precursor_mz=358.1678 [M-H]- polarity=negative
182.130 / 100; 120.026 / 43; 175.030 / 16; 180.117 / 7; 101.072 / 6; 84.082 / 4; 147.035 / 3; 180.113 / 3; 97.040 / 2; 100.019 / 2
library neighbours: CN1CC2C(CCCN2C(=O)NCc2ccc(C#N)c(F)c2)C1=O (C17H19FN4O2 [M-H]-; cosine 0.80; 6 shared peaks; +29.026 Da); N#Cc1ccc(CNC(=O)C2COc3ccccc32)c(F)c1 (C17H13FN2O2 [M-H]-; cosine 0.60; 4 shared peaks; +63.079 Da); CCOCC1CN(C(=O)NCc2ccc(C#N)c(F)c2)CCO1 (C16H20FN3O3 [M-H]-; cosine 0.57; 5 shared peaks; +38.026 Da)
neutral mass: 359.1758
formula: C18H22FN5O2
precursor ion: C18H21FN5O2-
fragments: 182.130 C9H16N3O-, 120.026 C7H3FN-, 101.072 C4H9N2O-
rdbe: 10
groups: nitrile, urea, benzene ring, piperidine, aryl fluoride
smiles: CC(C)N1C(=O)NC2CN(C(=O)NCc3ccc(C#N)c(F)c3)CCC21
instrument: Bruker timsTOF Pro 2
collision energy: 40 eV
ccs: 187.3
